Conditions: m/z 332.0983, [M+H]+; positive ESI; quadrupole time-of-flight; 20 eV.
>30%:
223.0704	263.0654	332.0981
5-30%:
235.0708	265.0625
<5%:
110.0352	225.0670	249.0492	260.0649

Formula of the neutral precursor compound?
C15H14FN5OS
Molecule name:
N-{5-[(3-fluorophenyl)methyl]-4-methyl-1,3-thiazol-2-yl}-2-(1H-1,2,4-triazol-1-yl)acetamide
SMILES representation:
Cc1nc(NC(=O)Cn2cncn2)sc1Cc1cccc(F)c1
